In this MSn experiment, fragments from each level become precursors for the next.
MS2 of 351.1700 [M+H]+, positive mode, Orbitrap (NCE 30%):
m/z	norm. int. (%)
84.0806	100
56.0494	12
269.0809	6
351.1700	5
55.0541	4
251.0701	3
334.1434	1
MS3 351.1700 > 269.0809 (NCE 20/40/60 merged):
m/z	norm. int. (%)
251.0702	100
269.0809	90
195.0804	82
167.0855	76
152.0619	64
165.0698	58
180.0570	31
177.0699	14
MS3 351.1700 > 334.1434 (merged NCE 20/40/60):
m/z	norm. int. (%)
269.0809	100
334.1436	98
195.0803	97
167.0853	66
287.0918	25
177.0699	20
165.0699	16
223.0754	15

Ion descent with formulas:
C21H23N2O3+ -(H3N)-> C21H20NO3+
{"formula": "C21H22N2O3", "smiles": "COc1ccccc1-c1cccc2cc(C(=O)NC3CCNCC3)oc12"}
